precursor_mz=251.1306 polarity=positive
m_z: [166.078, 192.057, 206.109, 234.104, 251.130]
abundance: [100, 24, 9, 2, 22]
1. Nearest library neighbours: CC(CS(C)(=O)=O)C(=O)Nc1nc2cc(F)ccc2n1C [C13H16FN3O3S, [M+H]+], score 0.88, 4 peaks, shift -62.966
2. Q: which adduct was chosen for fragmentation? [M+H]+
3. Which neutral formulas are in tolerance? C12H15FN4O (+1.3 ppm), C14H19ClN2 (-1.4 ppm), C15H14N4 (+5.9 ppm); 13 CHNOPSFCl formulas within 10 ppm
4. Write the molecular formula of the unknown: C12H15FN4O
5. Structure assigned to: (2S)-2-amino-N-(5-fluoro-1-methyl-1H-1,3-benzodiazol-2-yl)butanamide
6. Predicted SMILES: CCC(N)C(=O)Nc1nc2cc(F)ccc2n1C
7. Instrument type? Bruker timsTOF Pro 2
8. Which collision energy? 20 eV
9. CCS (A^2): 155.0
